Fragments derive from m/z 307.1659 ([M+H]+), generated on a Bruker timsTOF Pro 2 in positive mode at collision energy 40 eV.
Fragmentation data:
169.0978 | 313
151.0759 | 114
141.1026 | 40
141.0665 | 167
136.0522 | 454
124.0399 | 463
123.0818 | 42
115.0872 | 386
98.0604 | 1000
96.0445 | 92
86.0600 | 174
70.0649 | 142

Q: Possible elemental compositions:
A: C16H22N2O4 (+2.2 ppm), C19H21F3 (-3.0 ppm), C11H23ClN6O2 (+5.0 ppm); 24 CHNOPSFCl formulas within 10 ppm
Q: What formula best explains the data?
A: C16H22N2O4
Q: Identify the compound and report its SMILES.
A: COc1cc(C)ccc1OCCC(=O)N1CCC(C(N)=O)C1
